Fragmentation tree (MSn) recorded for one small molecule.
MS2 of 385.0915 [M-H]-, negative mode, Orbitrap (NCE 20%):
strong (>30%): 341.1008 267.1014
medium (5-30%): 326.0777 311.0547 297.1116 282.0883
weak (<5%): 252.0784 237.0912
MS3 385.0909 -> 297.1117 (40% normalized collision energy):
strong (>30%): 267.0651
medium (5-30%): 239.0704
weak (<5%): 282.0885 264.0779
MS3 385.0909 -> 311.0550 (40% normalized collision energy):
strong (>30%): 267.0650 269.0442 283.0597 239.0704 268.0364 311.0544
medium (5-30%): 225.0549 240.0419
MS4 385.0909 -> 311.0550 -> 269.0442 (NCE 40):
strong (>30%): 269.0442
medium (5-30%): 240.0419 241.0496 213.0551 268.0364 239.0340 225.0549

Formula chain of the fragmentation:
C20H17O8- -(C2O4)-> C18H17O4-
C20H17O8- -(C3H6O2)-> C17H11O6- -(C2H2O)-> C15H9O5-
Determine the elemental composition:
C20H18O8
Class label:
Benzenoids > Benzene and substituted derivatives > Biphenyls and derivatives
What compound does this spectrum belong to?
Terphenolide
SMILES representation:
COc1cc(-c2ccc(O)cc2)c(OC)c(O)c1C1=CC(=O)OC1CC(=O)O
